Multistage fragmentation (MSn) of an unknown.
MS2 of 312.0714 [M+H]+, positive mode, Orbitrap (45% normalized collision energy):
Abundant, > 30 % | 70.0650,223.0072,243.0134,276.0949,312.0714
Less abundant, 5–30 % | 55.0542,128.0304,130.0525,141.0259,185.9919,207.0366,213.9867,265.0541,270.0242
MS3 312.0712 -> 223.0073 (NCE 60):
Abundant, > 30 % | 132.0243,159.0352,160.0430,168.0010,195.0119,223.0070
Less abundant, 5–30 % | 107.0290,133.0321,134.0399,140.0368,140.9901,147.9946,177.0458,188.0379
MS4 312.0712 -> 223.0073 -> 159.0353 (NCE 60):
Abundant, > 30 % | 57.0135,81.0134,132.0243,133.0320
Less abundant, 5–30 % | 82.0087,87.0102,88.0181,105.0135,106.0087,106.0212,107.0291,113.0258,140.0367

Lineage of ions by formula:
C14H13ClF2N3O+ -(C4H8FN)-> C10H5ClFN2O+
Question: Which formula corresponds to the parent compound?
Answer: C14H12ClF2N3O
Question: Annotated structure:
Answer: O=c1c(Cl)c(N2CCCC2)cnn1-c1ccc(F)cc1F
